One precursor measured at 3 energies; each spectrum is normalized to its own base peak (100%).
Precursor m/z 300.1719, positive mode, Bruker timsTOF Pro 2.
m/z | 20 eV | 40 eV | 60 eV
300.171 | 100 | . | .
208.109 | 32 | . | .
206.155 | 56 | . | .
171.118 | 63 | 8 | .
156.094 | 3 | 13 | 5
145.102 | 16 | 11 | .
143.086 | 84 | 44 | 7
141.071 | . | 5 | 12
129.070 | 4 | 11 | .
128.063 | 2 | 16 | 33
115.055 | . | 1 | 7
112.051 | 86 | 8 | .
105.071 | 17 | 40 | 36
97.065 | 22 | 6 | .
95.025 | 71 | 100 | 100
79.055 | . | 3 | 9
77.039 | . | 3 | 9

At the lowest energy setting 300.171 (C17H22N3O2+) is the base peak; at the highest, 95.025 (C4H3N2O+) is.
ADDUCT: [M+H]+
FRAGMENTS: 208.109 C10H14N3O2+, 206.155 C13H20NO+, 171.118 C13H15+, 156.094 C12H12+, 145.102 C11H13+, 143.086 C11H11+, 141.071 C11H9+, 129.070 C10H9+
FORMULA: C17H21N3O2
SMILES: Cc1ccccc1C1(CNC(=O)c2cn[nH]c2)CCOCC1
NAME: N-{[4-(2-methylphenyl)oxan-4-yl]methyl}-1H-pyrazole-4-carboxamide
